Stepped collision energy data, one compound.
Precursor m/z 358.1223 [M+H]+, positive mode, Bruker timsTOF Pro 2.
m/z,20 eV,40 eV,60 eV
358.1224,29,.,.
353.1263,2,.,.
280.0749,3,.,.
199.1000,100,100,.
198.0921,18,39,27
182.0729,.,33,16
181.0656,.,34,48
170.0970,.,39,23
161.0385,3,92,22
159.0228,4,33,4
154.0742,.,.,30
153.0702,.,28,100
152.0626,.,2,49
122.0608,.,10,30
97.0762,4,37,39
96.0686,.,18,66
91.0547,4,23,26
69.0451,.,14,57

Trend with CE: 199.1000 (C13H13NO+) dominant early, 153.0702 (C12H9+) dominant late.
1. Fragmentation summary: 199.1000 C13H13NO+, 198.0921 C13H12NO+, 181.0656 C13H9O+, 170.0970 C12H12N+, 161.0385 C13H5+, 153.0702 C12H9+, 122.0608 C7H8NO+, 97.0762 C5H9N2+
2. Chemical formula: C18H19N3O3S
3. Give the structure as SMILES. CCn1cc(S(=O)(=O)Nc2cc(Cc3ccccc3)ccc2O)cn1
